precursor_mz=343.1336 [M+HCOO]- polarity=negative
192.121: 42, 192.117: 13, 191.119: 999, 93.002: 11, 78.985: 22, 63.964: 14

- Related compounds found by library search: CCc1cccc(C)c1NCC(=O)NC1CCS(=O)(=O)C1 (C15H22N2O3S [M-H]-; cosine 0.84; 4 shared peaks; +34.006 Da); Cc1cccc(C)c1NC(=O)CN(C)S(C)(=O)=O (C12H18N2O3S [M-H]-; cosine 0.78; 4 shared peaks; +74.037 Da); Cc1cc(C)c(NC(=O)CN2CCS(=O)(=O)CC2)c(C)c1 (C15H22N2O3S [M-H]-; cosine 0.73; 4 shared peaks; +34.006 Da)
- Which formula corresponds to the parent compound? C14H22N2O3S
- MS2 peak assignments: 191.119 C11H15N2O-
- Calc. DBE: 5
- Suggested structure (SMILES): Cc1cccc(C(C)NC(=O)NCCS(C)(=O)=O)c1C
- What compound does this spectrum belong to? 1-[1-(2,3-dimethylphenyl)ethyl]-3-(2-methanesulfonylethyl)urea
- Instrument: Bruker timsTOF Pro 2
- CE: 20/40/60 eV combined
- Collision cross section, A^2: 182.6
